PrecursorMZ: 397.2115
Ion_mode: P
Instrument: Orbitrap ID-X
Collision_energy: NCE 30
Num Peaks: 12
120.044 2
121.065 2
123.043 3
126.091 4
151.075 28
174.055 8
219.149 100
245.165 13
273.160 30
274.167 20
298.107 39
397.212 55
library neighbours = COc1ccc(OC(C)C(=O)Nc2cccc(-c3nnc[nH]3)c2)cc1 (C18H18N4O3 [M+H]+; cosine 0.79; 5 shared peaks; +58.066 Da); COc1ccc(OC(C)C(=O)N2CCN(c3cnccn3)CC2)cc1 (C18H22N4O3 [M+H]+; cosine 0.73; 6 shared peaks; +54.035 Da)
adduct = [M+H]+
neutral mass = 396.2049
formula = C23H28N2O4
precursor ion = C23H29N2O4+
fragments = 298.107 C17H16NO4+; 274.167 C16H22N2O2+; 273.160 C16H21N2O2+; 245.165 C15H21N2O+; 219.149 C13H19N2O+; 174.055 C10H8NO2+; 151.075 C9H11O2+; 126.091 C7H12NO+
rdbe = 11
smiles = COc1ccccc1OC(C)C(=O)Nc1cccc(C(=O)N2CCC(C)CC2)c1
